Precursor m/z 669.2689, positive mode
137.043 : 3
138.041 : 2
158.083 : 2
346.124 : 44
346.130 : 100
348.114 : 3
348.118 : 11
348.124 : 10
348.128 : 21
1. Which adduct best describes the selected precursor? [2M+Na]+
2. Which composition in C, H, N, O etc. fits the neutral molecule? C16H22ClN3O2
3. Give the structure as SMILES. CC(=O)NC1CCCN(C(=O)CNc2cccc(C)c2Cl)C1
4. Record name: N-(1-{2-[(2-chloro-3-methylphenyl)amino]acetyl}piperidin-3-yl)acetamide
5. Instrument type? Bruker timsTOF Pro 2
6. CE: 60 eV
7. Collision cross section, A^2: 243.8
